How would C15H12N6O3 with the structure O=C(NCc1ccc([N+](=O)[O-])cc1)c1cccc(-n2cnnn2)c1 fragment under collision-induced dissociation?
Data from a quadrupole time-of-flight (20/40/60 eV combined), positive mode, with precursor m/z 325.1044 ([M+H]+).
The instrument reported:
78.0464 / 34
92.0498 / 13
106.0412 / 20
117.0450 / 12
119.0606 / 100
136.0395 / 26
145.0400 / 21
282.0861 / 8
Ion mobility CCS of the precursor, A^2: 185.5
